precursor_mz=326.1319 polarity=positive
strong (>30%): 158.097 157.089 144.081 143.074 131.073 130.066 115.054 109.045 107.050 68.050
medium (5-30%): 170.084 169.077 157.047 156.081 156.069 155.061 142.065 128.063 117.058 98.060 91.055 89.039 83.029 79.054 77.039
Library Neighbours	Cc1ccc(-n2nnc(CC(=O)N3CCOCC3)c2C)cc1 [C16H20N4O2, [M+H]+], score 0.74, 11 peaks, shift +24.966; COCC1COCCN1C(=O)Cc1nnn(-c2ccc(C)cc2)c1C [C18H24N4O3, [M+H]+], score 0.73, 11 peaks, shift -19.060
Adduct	[M+H]+
Candidate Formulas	C15H17F2N3O3 (+2.5 ppm), C13H19F4N3S (+3.2 ppm), C15H20FN3O2S (-4.3 ppm), C16H24NO2PS (-5.9 ppm), C13H17ClFN7 (+8.7 ppm); 46 CHNOPSFCl formulas within 10 ppm
Formula	C15H17F2N3O3
Precursor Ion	C15H18F2N3O3+
Rdbe	8
Smiles	Cc1noc(C)c1CNC(=O)NCc1cccc(OC(F)F)c1
Name	1-{[3-(difluoromethoxy)phenyl]methyl}-3-[(3,5-dimethyl-1,2-oxazol-4-yl)methyl]urea
Instrument	Bruker timsTOF Pro 2
Collision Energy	60 eV
Ccs	164.8
